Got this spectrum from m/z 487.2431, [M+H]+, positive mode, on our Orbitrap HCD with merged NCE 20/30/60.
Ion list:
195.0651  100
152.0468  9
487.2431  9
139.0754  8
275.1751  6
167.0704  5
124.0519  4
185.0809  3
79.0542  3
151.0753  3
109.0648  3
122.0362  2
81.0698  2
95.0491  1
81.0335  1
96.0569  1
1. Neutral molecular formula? C26H34N2O7
2. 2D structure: C1(C)(C(=O)NCc2cc(OC)cc(OC)c2)CCN(C(=O)c2cc(OC)c(OC)c(OC)c2)CC1
3. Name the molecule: N-[(3,5-DIMETHOXYPHENYL)METHYL]-4-METHYL-1-(3,4,5-TRIMETHOXYBENZOYL)PIPERIDINE-4-CARBOXAMIDE
